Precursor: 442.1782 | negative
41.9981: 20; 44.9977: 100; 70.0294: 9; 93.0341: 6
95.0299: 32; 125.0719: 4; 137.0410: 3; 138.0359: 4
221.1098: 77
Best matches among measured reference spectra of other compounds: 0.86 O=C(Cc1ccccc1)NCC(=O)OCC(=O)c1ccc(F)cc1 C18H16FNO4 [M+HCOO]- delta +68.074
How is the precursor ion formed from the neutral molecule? [M+HCOO]-
Q: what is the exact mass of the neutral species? 397.1802
Which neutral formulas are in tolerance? C15H32N3O5PS (-0.1 ppm), C22H24FN3O3 (-0.4 ppm), C18H28F4NO2P (+1.6 ppm); 44 CHNOPSFCl formulas within 5 ppm
Formula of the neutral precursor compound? C22H24FN3O3
Hallmark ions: 41.9981 = cyanate
Write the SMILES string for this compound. C1CC(NC(=O)c2ccc(F)cc2)CCN1C(=O)C1NCCOc2ccccc21
Which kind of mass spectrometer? Orbitrap ID-X
Which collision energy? 60% (normalized)
